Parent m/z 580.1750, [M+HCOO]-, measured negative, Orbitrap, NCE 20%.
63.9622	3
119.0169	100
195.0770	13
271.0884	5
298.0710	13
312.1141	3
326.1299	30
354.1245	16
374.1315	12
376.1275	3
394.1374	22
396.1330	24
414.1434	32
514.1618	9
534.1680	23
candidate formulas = C23H29F4N3O5S (+0.7 ppm), C19H36F6NO3PS2 (-2.0 ppm), C22H34ClN3O8S (+2.4 ppm), C25H36ClF2NO3S2 (-4.7 ppm), C26H34NO7PS (-4.8 ppm); 222 CHNOPSFCl formulas within 5 ppm
formula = C23H29F4N3O5S
smiles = CCC(NC(=O)C(CS(=O)(=O)CC1CC1)NC(c1ccc(F)cc1)C(F)(F)F)C(=O)C(=O)NC1CC1
